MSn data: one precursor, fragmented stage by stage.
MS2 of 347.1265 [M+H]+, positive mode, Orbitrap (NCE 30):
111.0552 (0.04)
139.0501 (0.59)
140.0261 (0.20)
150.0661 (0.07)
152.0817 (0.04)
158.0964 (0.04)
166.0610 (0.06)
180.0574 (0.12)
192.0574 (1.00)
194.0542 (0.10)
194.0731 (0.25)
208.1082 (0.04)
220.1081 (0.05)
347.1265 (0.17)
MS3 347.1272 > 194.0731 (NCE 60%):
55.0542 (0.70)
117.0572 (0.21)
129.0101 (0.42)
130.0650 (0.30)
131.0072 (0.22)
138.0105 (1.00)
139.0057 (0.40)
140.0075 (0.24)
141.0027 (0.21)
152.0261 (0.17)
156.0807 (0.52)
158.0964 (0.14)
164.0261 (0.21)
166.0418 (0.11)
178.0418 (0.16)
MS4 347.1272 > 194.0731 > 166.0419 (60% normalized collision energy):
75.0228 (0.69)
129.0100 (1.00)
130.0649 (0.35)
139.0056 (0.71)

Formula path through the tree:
C17H20ClN4O2+ -(C6H7N3O2)-> C11H13ClN+ -(C2H4)-> C9H9ClN+
{"formula": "C17H19ClN4O2", "smiles": "COc1nccc(C(=O)NCC2CCN(c3ccc(Cl)cc3)C2)n1"}
